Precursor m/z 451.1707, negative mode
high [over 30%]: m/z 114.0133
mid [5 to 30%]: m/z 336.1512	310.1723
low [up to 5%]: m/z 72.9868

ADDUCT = [M-H]-
CANDIDATE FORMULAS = C18H28N8O2S2 (+0.7 ppm), C25H28N2O4S (+2.2 ppm), C19H31ClF2N4O2S (-9.9 ppm); 238 CHNOPSFCl formulas within 10 ppm
FORMULA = C18H28N8O2S2
PRECURSOR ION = C18H27N8O2S2-
FRAGMENTS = 336.1512 C15H22N5O2S-, 310.1723 C14H24N5OS-, 114.0133 C3H4N3S-
SMILES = Cc1nnc(NC(=O)NCC2(C)CC(NC(=O)Nc3nnc(C)s3)CC(C)(C)C2)s1
INSTRUMENT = Bruker timsTOF Pro 2
COLLISION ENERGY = 40 eV
CCS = 211.7
